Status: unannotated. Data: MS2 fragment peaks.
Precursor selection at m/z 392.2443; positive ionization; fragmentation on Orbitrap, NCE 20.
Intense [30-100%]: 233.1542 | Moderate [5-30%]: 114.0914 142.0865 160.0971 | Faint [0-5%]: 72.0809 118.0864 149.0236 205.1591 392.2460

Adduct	[M+H]+
Formula	C22H33NO5
Smiles	CC(=O)NC(C(=O)OC1CCC(C)(C)C2CCC3=C(COC3=O)C12C)C(C)C
Name	Purpuride
Reported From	Penicillium purpurogenum
